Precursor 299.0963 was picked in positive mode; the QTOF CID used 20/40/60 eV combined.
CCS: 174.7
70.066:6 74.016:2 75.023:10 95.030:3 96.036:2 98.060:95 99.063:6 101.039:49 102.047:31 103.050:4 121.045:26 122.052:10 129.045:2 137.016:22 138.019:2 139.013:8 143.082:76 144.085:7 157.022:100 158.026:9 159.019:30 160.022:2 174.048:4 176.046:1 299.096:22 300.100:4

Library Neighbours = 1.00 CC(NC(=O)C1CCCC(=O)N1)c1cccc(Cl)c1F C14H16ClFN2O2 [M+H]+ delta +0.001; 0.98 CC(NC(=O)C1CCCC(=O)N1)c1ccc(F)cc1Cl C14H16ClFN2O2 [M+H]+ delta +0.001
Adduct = [M+H]+
Neutral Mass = 298.0884
Formula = C14H16ClFN2O2
Groups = amide, lactam, benzene ring, aryl fluoride, aryl chloride
Name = (2R)-N-[(1R)-1-(5-chloro-2-fluorophenyl)ethyl]-6-oxopiperidine-2-carboxamide
Smiles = c1c(Cl)ccc(F)c1C(C)NC(=O)C1CCCC(=O)N1
